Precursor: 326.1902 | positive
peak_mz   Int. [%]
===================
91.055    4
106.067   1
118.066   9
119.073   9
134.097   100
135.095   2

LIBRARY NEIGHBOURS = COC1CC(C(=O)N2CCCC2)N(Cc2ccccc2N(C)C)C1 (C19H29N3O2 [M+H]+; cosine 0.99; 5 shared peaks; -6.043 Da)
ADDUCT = [M+H]+
CANDIDATE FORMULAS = C16H24F5N (+0.1 ppm), C24H23N (-0.4 ppm), C16H27N3O2S (+1.6 ppm), C12H27N3O7 (-6.1 ppm), C14H26F3N3S (+9.1 ppm); 26 CHNOPSFCl formulas within 10 ppm
FORMULA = C16H27N3O2S
SMILES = CN(C)c1ccccc1CN1CCC(N(C)S(C)(=O)=O)CC1
INSTRUMENT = Bruker timsTOF Pro 2
COLLISION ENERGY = 40 eV
CCS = 173.5
